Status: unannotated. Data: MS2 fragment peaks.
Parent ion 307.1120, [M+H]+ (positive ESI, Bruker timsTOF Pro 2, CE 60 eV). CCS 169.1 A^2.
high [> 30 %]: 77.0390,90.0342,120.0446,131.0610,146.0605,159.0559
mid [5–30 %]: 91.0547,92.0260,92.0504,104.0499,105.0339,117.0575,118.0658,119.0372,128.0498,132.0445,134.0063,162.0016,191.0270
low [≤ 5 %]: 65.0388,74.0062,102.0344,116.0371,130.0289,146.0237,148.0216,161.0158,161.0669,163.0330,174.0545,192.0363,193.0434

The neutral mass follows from [M+H]+ as 307.1120 - 1.0073 = 306.1047 Da.
Note: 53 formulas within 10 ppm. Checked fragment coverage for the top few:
C15H16ClFN4 -0.1 ppm, 84%
C13H12F2N6O +2.1 ppm, 88%
C15H18N2O3S +3.0 ppm, 95%
Peak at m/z 162.0016: consistent with C8H4NOS+ from C15H18N2O3S, impossible for C13H12F2N6O.
Formula C15H18N2O3S matches the most product ion signal (+3.0 ppm, 8 rings plus double bonds).
Given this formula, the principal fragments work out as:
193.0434 C9H9N2OS+, loss of C6H10O2
191.0270 C9H7N2OS+, loss of C6H12O2
163.0330 C8H7N2S+, loss of C7H12O3
162.0016 C8H4NOS+, loss of C7H15NO2
161.0158 C8H5N2S+, loss of C7H14O3
159.0559 C9H7N2O+, loss of C6H12O2S
131.0610 C8H7N2+, loss of C7H12O3S
116.0371 C7H4N2+, loss of C8H15O3S
77.0390 C6H5+, loss of C9H14N2O3S; phenyl
Conclusion: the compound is c1ccc2c(=O)n(C)c(SC(C)C(=O)OCCC)nc2c1, formula C15H18N2O3S.
Be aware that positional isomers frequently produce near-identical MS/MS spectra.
